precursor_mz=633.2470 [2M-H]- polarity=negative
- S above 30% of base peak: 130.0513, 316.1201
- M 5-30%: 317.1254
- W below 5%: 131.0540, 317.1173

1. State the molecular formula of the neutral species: C17H19NO5
2. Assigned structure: Cc1cc2occ(CC(=O)N3CCOC(C(=O)O)C3)c2cc1C
3. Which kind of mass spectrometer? Bruker timsTOF Pro 2
4. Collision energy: stepped 20/40/60 eV
5. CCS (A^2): 238.5
